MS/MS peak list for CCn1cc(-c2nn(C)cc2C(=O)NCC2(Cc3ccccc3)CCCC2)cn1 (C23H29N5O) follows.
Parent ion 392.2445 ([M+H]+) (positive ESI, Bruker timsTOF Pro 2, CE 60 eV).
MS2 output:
MZ | int | Annotation
---: | ---: | ---:
91.055 | 89 | C7H7+
105.071 | 5 | C8H9+
120.056 | 11 | C6H6N3+
134.072 | 15 | 
148.052 | 40 | 
157.052 | 17 | C8H5N4+
162.067 | 18 | 
173.083 | 5 | C9H9N4+
175.062 | 100 | C8H7N4O+
176.105 | 6 | 
185.083 | 8 | C10H9N4+
203.093 | 78 | C10H11N4O+
218.105 | 5 | C10H12N5O+
